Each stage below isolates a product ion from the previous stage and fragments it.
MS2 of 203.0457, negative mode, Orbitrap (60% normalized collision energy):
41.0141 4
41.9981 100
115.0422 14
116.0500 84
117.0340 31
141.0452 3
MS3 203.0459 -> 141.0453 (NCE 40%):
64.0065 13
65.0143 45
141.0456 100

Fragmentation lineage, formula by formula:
C10H7N2O3- -(CH2O3)-> C9H5N2-
{"adduct": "[M-H]-", "formula": "C10H8N2O3", "name": "5-oxo-4-phenyl-4,5-dihydro-1H-pyrazole-3-carboxylic acid", "smiles": "OC(=O)C1=NNC(=O)C1c1ccccc1"}
